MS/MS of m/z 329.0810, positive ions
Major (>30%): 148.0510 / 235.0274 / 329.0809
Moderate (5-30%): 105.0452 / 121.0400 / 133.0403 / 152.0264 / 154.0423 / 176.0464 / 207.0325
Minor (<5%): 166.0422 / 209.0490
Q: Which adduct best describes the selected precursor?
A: [M+H]+
Q: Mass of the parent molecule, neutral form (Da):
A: 328.0727
Q: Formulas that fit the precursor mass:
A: C16H13ClN4O2 (+3.1 ppm), C12H18ClFO7 (+3.7 ppm), C6H16F4N6OS2 (-7.9 ppm); 92 CHNOPSFCl formulas within 10 ppm
Q: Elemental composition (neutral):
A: C16H13ClN4O2
Q: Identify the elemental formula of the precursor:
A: C16H14ClN4O2+
Q: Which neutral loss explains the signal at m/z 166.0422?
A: C7H5N3O2
Q: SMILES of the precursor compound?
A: c1ccn2c(=O)n(CC(=O)N3Cc4cccc(Cl)c4C3)nc2c1
Q: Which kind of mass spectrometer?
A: Bruker timsTOF Pro 2
Q: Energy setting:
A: 20 eV
